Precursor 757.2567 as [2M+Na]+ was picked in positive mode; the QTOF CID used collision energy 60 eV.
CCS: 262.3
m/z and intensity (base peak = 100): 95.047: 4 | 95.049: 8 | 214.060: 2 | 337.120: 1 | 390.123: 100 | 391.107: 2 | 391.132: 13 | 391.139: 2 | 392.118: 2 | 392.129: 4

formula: C20H18FN3O3
groups: ester; methoxy; benzene ring; aryl fluoride
smiles: COC(=O)c1ccc(NC(C)c2ccc(Oc3ccccc3)c(F)c2)nn1
